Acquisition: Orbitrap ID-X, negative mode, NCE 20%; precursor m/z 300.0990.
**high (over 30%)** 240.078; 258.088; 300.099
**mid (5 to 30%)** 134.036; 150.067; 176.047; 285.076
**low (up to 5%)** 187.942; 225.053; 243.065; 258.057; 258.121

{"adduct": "[M-H]-", "neutral_losses": "CH3 (a methyl radical) to 285.076; C2H2O (ketene) to 258.088", "formula": "C15H15N3O4", "rdbe": "10", "groups": "amide, methoxy, benzene ring, pyridine", "smiles": "COc1ccc(Oc2ncccc2NC(C)=O)c(C(N)=O)c1"}
